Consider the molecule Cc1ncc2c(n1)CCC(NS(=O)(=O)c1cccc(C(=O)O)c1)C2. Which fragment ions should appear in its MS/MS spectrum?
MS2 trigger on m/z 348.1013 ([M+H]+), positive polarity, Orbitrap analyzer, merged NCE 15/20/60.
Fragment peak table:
79.0539 28 C6H7+
95.0489 5 C6H7O+
105.0333 4 C7H5O+
106.0649 21 C7H8N+
118.0650 6 C8H8N+
121.0759 2 C7H9N2+
132.0681 3 C8H8N2+
134.0712 7 C7H8N3+
135.0916 8 C8H11N2+
136.0994 8 C8H12N2+
145.0760 51 C9H9N2+
146.0838 5 C9H10N2+
147.0916 57 C9H11N2+
148.0869 6 C8H10N3+
162.1027 11 C9H12N3+
330.0907 2 C16H16N3O3S+
348.1010 100 C16H18N3O4S+
